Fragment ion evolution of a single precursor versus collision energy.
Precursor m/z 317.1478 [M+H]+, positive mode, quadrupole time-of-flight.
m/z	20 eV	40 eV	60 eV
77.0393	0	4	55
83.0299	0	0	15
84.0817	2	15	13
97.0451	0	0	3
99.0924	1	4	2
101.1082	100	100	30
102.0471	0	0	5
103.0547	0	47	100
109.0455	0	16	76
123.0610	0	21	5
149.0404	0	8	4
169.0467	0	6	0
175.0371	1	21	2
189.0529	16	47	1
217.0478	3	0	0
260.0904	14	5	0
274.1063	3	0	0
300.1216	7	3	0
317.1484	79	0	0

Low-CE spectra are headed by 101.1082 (C5H13N2+); high-CE spectra are headed by 103.0547 (C8H7+).
formula	C15H19F3N2O2
name	1-(2-methylpiperazin-1-yl)-3-[2-(trifluoromethoxy)phenyl]propan-1-one
smiles	CC1CNCCN1C(=O)CCc1ccccc1OC(F)(F)F
